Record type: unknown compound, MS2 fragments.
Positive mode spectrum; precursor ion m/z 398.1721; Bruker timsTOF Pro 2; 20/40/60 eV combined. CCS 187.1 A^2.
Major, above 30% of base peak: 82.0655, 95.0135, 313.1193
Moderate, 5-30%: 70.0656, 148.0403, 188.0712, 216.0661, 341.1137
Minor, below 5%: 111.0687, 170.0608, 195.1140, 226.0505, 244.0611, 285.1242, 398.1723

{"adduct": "[M+H]+", "formula": "C21H23N3O5", "smiles": "O=C(Nc1cccc(OCC(=O)N2CCCC2C(=O)NC2CC2)c1)c1ccco1"}
